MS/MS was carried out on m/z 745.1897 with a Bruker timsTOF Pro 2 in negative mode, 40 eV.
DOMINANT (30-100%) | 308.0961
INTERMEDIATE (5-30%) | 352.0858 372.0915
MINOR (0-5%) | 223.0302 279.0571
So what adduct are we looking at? [2M-H]-. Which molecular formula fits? C16H20FNO6S. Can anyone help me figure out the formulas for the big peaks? 308.0961 C15H18NO4S-. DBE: 7. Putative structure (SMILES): CCS(=O)(=O)c1ccc(F)c(C(=O)N(CC(=O)O)C2CCOCC2)c1.
